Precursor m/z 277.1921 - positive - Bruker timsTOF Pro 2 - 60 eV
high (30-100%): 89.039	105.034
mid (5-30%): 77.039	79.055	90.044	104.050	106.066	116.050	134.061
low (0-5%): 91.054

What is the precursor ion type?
[M+H]+
Predicted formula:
C16H24N2O2
Chemical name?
1-{4-[3-(2-methylpropyl)morpholine-4-carbonyl]phenyl}methanamine
Structural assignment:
CC(C)CC1COCCN1C(=O)c1ccc(CN)cc1
